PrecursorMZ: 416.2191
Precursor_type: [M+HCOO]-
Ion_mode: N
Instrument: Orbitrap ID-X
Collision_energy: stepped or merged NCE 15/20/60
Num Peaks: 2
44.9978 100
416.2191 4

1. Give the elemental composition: C21H29N3O3
2. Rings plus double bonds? 9
3. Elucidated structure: C1c2nc(C)n(CCO)c2CCC1NC(=O)Cc1cccc(OC(C)C)c1
